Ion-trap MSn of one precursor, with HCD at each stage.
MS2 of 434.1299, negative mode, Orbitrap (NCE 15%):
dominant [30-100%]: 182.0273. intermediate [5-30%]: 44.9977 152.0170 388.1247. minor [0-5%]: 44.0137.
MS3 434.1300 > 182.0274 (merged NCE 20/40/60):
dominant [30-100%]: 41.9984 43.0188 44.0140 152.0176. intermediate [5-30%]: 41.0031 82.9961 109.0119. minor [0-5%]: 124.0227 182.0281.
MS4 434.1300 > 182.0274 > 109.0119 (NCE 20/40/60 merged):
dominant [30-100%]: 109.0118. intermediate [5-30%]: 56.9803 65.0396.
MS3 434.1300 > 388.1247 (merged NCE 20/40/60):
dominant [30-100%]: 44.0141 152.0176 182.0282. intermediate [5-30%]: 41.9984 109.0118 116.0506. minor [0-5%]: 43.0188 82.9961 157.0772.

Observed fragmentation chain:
C19H21FN5O4S- -(C11H13FN4O2)-> C8H8NO2S- -(C2H3NO2)-> C6H5S-
C19H21FN5O4S- -(CH2O2)-> C18H19FN5O2S-
Precursor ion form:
[M+HCOO]-
Q: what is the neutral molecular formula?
C18H20FN5O2S
Structure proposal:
Cc1c(NC(=O)NC(CCO)c2cccs2)nnn1Cc1ccccc1F
